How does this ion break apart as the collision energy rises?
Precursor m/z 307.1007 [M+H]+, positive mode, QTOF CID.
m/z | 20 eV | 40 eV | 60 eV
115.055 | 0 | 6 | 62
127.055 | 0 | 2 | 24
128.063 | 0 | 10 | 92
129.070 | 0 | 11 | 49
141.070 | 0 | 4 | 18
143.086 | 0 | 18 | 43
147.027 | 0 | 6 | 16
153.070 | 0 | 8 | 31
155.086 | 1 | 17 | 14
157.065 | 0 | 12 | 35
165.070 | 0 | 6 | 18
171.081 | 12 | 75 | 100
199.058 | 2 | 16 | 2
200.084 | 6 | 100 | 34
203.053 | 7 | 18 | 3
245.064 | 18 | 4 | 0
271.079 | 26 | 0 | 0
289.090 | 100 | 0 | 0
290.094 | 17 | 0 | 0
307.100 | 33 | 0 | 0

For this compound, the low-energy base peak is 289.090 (C16H17O3S+) and the high-energy base peak is 171.081 (C12H11O+).
Which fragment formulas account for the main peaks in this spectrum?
289.090 C16H17O3S+; 271.079 C16H15O2S+; 245.064 C14H13O2S+; 203.053 C12H11OS+; 200.084 C13H12O2+; 199.058 C13H11S+; 171.081 C12H11O+; 165.070 C13H9+
What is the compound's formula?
C16H18O4S
Proposed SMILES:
O=c1cc(CSCC(O)CO)c2cc3c(cc2o1)CCC3
